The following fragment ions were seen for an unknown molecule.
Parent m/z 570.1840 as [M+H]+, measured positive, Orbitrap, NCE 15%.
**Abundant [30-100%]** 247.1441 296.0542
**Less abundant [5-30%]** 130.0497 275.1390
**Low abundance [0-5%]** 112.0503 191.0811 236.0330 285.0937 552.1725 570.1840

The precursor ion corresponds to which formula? C26H28F4N3O7+. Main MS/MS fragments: 296.0542 C11H10F4NO4+; 275.1390 C15H19N2O3+; 247.1441 C14H19N2O2+; 130.0497 C5H8NO3+. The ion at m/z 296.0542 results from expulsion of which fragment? C15H18N2O3. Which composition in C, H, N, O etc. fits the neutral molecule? C26H27F4N3O7. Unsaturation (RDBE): 13. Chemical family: Hybrid peptides. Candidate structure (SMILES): CC(NC(=O)C(=O)Nc1ccccc1C(C)(C)C)C(=O)NC(CC(=O)O)C(=O)COc1c(F)c(F)cc(F)c1F. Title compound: Emricasan.
